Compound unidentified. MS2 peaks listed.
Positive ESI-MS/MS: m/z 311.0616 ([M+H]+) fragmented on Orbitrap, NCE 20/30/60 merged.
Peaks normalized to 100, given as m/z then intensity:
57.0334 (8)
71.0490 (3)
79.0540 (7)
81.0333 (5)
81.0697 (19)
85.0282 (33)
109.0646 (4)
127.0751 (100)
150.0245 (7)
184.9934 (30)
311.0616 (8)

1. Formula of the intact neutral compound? C14H15ClN2O2S
2. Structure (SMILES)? O=C(CCC1CCCO1)Nc1nc2ccc(Cl)cc2s1
